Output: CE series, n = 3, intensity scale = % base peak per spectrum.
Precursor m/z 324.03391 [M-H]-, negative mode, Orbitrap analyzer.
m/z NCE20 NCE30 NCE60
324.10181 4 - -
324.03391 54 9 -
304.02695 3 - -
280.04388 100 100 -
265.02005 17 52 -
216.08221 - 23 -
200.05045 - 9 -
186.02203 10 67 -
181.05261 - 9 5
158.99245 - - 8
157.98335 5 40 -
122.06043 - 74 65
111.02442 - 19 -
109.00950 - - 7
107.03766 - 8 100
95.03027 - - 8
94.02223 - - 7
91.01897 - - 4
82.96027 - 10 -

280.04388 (C13H11FNO3S-) is most intense at low collision energy but is overtaken by 107.03766 (C6H5NO-) at high collision energy.
- what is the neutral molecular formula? C14H12FNO5S
- Proposed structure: COc1ccccc1NS(=O)(=O)c1cc(C(=O)O)ccc1F
